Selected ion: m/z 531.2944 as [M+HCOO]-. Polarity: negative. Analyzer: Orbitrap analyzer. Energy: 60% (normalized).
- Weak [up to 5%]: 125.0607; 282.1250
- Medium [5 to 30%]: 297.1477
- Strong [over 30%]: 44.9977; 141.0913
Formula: C29H42O6
Smiles: CC12CCC(=O)C=C1CCC1C2C(O)CC2(C)C1CCC2(O)C(=O)COC(=O)CCC1CCCC1
Name: Hydrocortisone cypionate
